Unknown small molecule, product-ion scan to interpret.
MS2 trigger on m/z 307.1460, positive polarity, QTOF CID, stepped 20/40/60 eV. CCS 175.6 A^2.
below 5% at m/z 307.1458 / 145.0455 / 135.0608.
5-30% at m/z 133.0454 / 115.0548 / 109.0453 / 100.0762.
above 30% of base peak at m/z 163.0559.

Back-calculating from [M+H]+, 307.1460 - 1.0073 yields a neutral mass of 306.1387 Da.
32 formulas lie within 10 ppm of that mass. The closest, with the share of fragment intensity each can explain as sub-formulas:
C7H21F2N6O3P +2.1 ppm, 23%
C16H19FN2O3 +2.5 ppm, 100%
C9H16F2N8O2 +7.5 ppm, 88%
Record: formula C16H19FN2O3; mass accuracy +2.5 ppm; RDBE 8; chosen by fragment support.
Candidate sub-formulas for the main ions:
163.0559 C10H8FO+, loss of C6H12N2O2
133.0454 C9H6F+, loss of C7H14N2O3
115.0548 C9H7+, loss of C7H13FN2O3
109.0453 C7H6F+, loss of C9H14N2O3; fluorobenzyl
100.0762 C5H10NO+, loss of C11H10FNO2
Substructure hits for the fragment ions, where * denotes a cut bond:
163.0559 *Cc1oc2ccc(F)cc2c1C
100.0762 *C1CC(OC)CN1
Structure: COC1CNC(C(=O)NCc2oc3ccc(F)cc3c2C)C1 (C16H19FN2O3).
